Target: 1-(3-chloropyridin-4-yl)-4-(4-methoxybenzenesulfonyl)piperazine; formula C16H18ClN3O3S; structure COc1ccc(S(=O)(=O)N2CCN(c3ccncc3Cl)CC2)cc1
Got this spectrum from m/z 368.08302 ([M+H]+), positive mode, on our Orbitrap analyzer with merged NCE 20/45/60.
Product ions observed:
strong (>30%): 141.02130 142.02912 155.03690 162.10247 368.08257
medium (5-30%): 79.04157 113.00262 119.06029 121.07595 127.01822 134.08380 135.09160 148.08681 160.08684 196.06349 197.07127
